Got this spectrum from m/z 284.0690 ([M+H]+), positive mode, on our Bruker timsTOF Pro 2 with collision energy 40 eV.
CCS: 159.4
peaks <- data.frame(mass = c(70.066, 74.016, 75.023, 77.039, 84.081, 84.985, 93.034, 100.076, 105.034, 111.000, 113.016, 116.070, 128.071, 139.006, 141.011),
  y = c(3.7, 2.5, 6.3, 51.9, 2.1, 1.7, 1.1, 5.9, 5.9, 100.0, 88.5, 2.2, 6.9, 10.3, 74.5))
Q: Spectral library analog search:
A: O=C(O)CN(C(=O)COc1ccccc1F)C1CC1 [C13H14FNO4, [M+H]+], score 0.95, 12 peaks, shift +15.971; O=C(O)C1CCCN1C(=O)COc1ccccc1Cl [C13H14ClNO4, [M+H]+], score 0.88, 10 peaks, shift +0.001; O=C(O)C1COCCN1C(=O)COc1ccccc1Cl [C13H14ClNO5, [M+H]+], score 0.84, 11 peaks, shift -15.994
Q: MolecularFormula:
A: C13H14ClNO4
Q: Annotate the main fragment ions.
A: 141.011 C7H6ClO+; 128.071 C6H10NO2+; 113.016 C6H6Cl+; 111.000 C6H4Cl+; 105.034 C7H5O+; 100.076 C5H10NO+; 77.039 C6H5+; 75.023 C6H3+
Q: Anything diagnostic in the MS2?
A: 77.039 = phenyl
Q: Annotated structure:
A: O=C(O)CN(C(=O)COc1ccccc1Cl)C1CC1
